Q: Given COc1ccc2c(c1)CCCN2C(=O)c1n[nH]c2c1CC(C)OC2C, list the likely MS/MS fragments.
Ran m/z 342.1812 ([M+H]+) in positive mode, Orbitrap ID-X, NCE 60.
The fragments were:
67.018	47	C4H3O+
80.049	4
95.049	9
135.055	88	C7H7N2O+
136.076	18	C8H10NO+
148.076	14	C9H10NO+
153.066	100	C7H9N2O2+
162.091	2	C10H12NO+
163.099	6	C10H13NO+
164.107	10	C10H14NO+
197.092	64
